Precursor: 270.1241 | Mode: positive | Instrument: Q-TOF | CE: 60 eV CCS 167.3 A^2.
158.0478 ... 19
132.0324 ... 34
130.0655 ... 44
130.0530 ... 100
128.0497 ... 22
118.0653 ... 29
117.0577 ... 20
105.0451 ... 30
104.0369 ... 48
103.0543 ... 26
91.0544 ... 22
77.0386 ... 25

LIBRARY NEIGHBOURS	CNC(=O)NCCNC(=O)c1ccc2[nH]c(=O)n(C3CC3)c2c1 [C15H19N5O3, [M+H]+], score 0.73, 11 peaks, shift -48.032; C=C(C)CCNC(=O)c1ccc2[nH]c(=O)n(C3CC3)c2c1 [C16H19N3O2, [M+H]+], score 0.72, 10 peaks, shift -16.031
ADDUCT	[M+H]+
NEUTRAL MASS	269.1164
FORMULA	C15H15N3O2
RDBE	10
SMILES	CC#CCNC(=O)c1ccc2[nH]c(=O)n(C3CC3)c2c1
NAME	N-(but-2-yn-1-yl)-3-cyclopropyl-2-oxo-2,3-dihydro-1H-1,3-benzodiazole-5-carboxamide
